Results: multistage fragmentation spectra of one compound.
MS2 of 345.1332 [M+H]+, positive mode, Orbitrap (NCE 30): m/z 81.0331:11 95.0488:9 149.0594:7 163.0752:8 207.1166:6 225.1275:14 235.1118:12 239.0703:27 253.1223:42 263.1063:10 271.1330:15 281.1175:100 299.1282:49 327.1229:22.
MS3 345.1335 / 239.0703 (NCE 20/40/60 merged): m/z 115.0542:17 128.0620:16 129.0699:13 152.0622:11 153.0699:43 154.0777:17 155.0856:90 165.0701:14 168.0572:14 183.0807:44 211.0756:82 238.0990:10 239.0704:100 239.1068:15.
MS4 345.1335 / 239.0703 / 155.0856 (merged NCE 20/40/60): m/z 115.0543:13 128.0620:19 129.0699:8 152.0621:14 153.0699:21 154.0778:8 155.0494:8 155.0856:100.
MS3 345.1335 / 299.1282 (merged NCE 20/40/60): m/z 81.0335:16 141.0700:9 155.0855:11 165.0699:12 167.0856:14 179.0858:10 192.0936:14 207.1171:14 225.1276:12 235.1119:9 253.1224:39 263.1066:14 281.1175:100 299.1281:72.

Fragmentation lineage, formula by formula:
C19H21O6+, minus C4H10O3 gives C15H11O3+, minus C3O3 gives C12H11+
C19H21O6+, minus CH2O2 gives C18H19O4+
Write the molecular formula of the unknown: C19H20O6. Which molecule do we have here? Teucrin A. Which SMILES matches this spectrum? C12(CC(c3ccoc3)OC1=O)C1CCCC3=C1C(OC3=O)C(O)C2C.
